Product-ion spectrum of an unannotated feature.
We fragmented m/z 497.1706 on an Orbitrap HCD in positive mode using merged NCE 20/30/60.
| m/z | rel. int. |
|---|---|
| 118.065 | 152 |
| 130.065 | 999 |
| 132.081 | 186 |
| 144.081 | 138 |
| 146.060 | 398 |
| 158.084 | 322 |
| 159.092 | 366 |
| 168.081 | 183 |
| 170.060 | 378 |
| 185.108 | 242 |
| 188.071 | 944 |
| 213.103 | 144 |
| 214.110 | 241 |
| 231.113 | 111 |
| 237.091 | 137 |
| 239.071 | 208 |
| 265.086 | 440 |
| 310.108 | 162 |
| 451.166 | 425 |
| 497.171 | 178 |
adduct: [M+H]+
formula: C29H24N2O6
smiles: c1(OC(C)C(=O)NC(Cc2c[nH]c3ccccc23)C(=O)O)ccc2c(-c3ccccc3)cc(=O)oc2c1
name: EiM07-19711
